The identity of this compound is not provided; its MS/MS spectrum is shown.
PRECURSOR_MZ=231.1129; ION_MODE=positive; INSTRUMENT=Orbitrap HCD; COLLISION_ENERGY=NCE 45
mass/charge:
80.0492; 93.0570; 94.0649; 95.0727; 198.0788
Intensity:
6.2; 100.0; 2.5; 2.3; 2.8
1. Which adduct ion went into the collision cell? [M+H]+
2. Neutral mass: 230.1055
3. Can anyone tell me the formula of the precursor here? C13H15N2O2+
4. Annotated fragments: 93.0570 C6H7N+; 80.0492 C5H6N+
5. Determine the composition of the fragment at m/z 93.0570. C6H7N+
6. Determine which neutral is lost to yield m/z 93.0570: C7H8NO2
7. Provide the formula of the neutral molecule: C13H14N2O2
8. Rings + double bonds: 8
9. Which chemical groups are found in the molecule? carboxylic acid; pyridine
10. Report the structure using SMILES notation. c1(C(=O)O)cc(C)n(Cc2ccncc2)c1C
